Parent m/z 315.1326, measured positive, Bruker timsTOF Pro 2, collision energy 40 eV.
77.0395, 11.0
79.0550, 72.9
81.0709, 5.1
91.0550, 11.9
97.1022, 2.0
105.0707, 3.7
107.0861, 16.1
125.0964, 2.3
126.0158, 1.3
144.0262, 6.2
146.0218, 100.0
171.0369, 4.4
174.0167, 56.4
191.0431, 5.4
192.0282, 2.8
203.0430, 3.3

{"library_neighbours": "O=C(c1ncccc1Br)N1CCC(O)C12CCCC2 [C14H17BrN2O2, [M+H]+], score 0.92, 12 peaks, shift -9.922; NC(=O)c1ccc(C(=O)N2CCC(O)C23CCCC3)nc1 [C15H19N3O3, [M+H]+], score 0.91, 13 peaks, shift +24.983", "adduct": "[M+H]+", "formula": "C15H17F3N2O2", "fragments": "191.0431 C7H6F3N2O+; 174.0167 C7H3F3NO+; 171.0369 C7H5F2N2O+; 146.0218 C6H3F3N+; 81.0709 C6H9+", "name": "1-[3-(trifluoromethyl)pyridine-2-carbonyl]-1-azaspiro[4.4]nonan-4-ol", "smiles": "O=C(c1ncccc1C(F)(F)F)N1CCC(O)C12CCCC2"}
